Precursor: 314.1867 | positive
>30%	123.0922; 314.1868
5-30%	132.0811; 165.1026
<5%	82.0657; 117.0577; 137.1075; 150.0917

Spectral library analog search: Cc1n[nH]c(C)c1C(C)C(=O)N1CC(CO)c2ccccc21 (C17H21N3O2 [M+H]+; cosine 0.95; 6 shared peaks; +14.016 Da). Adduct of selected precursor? [M+H]+. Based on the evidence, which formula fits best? C18H23N3O2. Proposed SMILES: OCC1CN(C(=O)CCc2c(C)nn(C)c2C)c2ccccc21. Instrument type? Bruker timsTOF Pro 2. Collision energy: 20/40/60 eV combined. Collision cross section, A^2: 173.9.
